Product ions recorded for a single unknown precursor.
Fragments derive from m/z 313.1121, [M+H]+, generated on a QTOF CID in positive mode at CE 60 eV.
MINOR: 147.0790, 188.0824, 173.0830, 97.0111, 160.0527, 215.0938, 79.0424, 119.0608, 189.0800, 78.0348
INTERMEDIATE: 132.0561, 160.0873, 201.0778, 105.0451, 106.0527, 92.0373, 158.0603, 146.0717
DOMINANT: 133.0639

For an [M+H]+ ion, the uncharged species has mass 313.1121 - 1.0073 = 312.1048 Da.
47 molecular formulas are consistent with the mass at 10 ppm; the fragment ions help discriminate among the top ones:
C16H16N4OS +1.1 ppm, 100%
C13H17FN4O2S -2.6 ppm, 100%
C13H14F2N4O3 +4.6 ppm, 100%
C9H13FN10S +6.0 ppm, 100%
The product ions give C16H16N4OS and C13H14F2N4O3 the same support; formula: C16H16N4OS (+1.1 ppm, RDBE 11).
Fragments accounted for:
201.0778 C10H9N4O+, loss of C6H8S
173.0830 C9H9N4+, loss of C7H8OS
132.0561 C7H6N3+, loss of C9H11NOS
97.0111 C5H5S+, loss of C11H12N4O
Candidate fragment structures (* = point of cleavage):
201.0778 *N(C(=O)c1cnc2c(c1)ncn2*)C1CC1
132.0561 *c1cnc2c(c1)ncn2C
97.0111 *Cc1cccs1
It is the C16H16N4OS compound drawn as Cn1cnc2cc(C(=O)N(Cc3cccs3)C3CC3)cnc21.
